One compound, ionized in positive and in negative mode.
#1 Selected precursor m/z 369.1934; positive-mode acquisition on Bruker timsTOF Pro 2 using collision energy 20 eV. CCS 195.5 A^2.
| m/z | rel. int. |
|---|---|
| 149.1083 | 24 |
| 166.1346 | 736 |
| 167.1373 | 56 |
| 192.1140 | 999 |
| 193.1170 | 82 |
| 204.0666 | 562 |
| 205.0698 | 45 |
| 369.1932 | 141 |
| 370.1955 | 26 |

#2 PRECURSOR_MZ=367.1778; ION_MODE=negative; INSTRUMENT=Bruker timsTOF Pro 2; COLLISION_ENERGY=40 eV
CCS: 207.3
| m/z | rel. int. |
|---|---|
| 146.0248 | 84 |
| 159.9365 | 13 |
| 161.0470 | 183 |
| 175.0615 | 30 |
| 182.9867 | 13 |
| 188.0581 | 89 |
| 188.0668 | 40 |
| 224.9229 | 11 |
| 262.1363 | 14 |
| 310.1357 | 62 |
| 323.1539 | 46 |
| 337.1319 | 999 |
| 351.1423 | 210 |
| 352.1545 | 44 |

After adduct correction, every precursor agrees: 368.1861 from 369.1934 as [M+H]+; 368.1851 from 367.1778 as [M-H]-.
Q: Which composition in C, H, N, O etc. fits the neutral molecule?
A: C20H24N4O3
Q: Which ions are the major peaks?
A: from the [M-H]- precursor, 352.1545 C19H20N4O3-, 337.1319 C18H17N4O3-, 323.1539 C18H19N4O2-, 188.0581 C10H8N2O2-
Q: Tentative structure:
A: COc1cc2cc(C(=O)N3CCC(c4cc(C)n[nH]4)CC3)[nH]c2cc1OC
